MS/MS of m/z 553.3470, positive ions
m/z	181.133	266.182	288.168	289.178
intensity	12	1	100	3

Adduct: [2M+Na]+
Neutral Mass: 265.1790
Formula: C14H23N3O2
Groups: amide, alcohol, tertiary amine
Smiles: Cc1cc[nH]c1C(=O)N1CCCN(C(C)CO)CC1
Instrument: Bruker timsTOF Pro 2
Collision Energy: stepped 20/40/60 eV
Ccs: 228.3
